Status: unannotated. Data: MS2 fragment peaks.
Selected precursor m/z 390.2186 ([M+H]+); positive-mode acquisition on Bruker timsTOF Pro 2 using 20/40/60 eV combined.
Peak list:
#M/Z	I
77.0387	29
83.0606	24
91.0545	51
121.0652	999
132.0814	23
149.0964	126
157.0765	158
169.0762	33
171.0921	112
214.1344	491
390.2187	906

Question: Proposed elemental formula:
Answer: C24H27N3O2
Question: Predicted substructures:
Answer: amide; methoxy; aniline nitrogen; benzene ring; pyridine; piperazine
Question: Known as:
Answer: 1-[4-(isoquinolin-4-yl)piperazin-1-yl]-3-(4-methoxyphenyl)-2-methylpropan-1-one
Question: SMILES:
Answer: COc1ccc(CC(C)C(=O)N2CCN(c3cncc4ccccc34)CC2)cc1
